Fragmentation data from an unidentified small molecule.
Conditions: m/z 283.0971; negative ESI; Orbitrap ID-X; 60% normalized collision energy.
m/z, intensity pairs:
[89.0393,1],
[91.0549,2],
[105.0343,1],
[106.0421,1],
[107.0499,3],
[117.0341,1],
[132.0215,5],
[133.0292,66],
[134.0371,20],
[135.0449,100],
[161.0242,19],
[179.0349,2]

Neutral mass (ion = [M-H]-): 283.0971 + 1.0073 = 284.1044 Da.
There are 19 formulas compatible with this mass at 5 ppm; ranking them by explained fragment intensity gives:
C17H16O4 -1.7 ppm, 100%
C7H14F2N6O4 -0.3 ppm, 99%
C11H17N4O3P +1.9 ppm, 99%
C10H13FN6O3 +3.7 ppm, 99%
C12H17ClN4O2 +1.3 ppm, 91%
Coverage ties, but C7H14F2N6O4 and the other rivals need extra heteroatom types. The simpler C17H16O4 is right (-1.7 ppm; RDBE 10).
So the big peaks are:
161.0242 C9H5O3-, loss of C8H10O
135.0449 C8H7O2-, loss of C9H8O2
134.0371 C8H6O2-, loss of C9H9O2
133.0292 C8H5O2-, loss of C9H10O2
132.0215 C8H4O2-, loss of C9H11O2
107.0499 C7H7O-, loss of C10H8O3
Conclusion: Caffeic acid phenethyl ester, C17H16O4, O=C(C=Cc1ccc(O)c(O)c1)OCCc1ccccc1.
How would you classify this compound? Cinnamic acids and derivatives / Hydroxycinnamic acids and derivatives
